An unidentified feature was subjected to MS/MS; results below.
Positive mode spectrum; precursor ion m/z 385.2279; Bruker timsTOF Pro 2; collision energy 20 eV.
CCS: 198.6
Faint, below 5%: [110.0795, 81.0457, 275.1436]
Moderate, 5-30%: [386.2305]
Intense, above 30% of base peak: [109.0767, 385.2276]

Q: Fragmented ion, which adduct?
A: [M+H]+
Q: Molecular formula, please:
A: C18H32N4O3S
Q: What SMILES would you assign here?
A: CCn1cc(CN2CCCN(S(=O)(=O)CCC3CCOCC3)CC2)cn1
